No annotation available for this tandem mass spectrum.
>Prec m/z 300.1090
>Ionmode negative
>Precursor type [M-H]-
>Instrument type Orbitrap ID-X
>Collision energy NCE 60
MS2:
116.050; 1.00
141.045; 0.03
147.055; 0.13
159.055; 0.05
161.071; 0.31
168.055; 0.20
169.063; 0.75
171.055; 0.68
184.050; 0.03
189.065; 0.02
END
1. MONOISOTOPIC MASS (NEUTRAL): 301.1175
2. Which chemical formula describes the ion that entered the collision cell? C14H14N5O3-
3. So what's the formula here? C14H15N5O3
4. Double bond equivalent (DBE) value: 10
5. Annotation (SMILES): COCCNC(=O)c1nnn2c1c(=O)[nH]c1cc(C)ccc12
6. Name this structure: N-(2-METHOXYETHYL)-7-METHYL-4-OXO-4H,5H-[1,2,3]TRIAZOLO[1,5-A]QUINOXALINE-3-CARBOXAMIDE
